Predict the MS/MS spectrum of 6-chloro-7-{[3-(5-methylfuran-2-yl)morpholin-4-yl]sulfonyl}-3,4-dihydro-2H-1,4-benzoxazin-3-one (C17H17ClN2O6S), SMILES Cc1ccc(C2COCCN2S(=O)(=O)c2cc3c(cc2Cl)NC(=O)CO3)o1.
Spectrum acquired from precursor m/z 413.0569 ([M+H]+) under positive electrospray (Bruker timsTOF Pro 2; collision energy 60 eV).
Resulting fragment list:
mz	197.995	182.001	170.001	154.006	142.006	139.990	126.011	119.036	111.995	99.000	90.034
rel_int	202	999	505	112	181	342	193	110	190	242	162
ann	-	C8H5ClNO2+	C7H5ClNO2+	C7H5ClNO+	C6H5ClNO+	C6H3ClNO+	C6H5ClN+	-	C5H3ClN+	C5H4Cl+	C6H4N+
